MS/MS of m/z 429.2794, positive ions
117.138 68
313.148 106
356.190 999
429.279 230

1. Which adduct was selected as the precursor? [M+H]+
2. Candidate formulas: C23H36N6S (-0.2 ppm), C21H38FN4O2P (+1.1 ppm), C22H40F4OS (-3.4 ppm), C15H35ClF2N10 (+4.3 ppm), C22H41ClN4S (-4.5 ppm); 33 CHNOPSFCl formulas within 5 ppm
3. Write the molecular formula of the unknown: C23H36N6S
4. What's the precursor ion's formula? C23H37N6S+
5. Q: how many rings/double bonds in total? 9
6. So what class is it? Piperazines
7. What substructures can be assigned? tertiary amine, aniline nitrogen, benzene ring, pyridine, piperazine
8. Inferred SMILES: CCN(CC)CCNC(=S)Nc1ccc2nc(N3CCN(CC)CC3)cc(C)c2c1
9. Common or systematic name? D-I03
10. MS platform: Orbitrap ID-X
11. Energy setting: 20% (normalized)
